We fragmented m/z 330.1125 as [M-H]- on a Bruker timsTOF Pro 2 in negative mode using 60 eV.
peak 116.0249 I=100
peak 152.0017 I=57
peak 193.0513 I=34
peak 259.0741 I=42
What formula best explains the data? C16H18ClN5O. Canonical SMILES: CCc1nnc(CC2CCC(Nc3ncc(C#N)cc3Cl)C2)o1. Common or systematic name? 5-chloro-6-{[(1S,3R)-3-[(5-ethyl-1,3,4-oxadiazol-2-yl)methyl]cyclopentyl]amino}pyridine-3-carbonitrile.
